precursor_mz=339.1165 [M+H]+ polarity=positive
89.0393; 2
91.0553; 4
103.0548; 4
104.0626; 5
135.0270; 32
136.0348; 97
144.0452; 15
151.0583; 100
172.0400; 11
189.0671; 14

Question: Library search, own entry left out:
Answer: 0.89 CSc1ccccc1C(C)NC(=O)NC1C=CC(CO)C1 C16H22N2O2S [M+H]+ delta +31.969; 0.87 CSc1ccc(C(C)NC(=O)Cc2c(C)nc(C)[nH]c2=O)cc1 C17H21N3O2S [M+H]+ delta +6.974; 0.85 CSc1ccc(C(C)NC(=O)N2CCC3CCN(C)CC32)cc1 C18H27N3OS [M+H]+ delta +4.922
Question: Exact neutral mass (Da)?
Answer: 338.1089
Question: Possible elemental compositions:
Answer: C19H18N2O2S (+1.0 ppm), C16H22ClF3S (+2.8 ppm), C13H23ClN2O4S (+7.4 ppm), C11H16F6N2O3 (+8.0 ppm), C16H19ClF4O (+9.4 ppm); 80 CHNOPSFCl formulas within 10 ppm
Question: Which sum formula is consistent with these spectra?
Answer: C19H18N2O2S
Question: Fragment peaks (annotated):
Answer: 151.0583 C9H11S+, 136.0348 C8H8S+, 135.0270 C8H7S+
Question: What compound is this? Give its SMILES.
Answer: c1cccc2c(=O)[nH]c(C(=O)NC(C)c3ccccc3SC)cc12
Question: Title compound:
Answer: N-[(1R)-1-[2-(methylsulfanyl)phenyl]ethyl]-1-oxo-1,2-dihydroisoquinoline-3-carboxamide
Question: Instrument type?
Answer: Bruker timsTOF Pro 2
Question: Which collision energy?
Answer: 20/40/60 eV combined
Question: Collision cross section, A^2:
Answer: 275.0
